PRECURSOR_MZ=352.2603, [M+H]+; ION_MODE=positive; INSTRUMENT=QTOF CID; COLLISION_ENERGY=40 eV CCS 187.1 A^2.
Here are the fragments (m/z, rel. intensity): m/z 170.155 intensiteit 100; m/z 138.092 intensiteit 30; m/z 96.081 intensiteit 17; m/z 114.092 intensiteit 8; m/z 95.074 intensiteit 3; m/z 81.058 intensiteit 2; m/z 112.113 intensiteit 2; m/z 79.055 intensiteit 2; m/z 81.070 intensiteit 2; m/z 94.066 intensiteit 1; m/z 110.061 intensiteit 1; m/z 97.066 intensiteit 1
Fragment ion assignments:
170.155 C10H20NO+, 138.092 C8H12NO+, 114.092 C6H12NO+, 96.081 C6H10N+, 95.074 C6H9N+
m/z 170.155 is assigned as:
C10H20NO+
What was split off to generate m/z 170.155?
C9H14N2O2
State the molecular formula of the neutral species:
C19H33N3O3
Propose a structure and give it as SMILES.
CC1CN(C(C(=O)NC(CC)c2c(C)noc2C)C(C)C)CC(C)O1
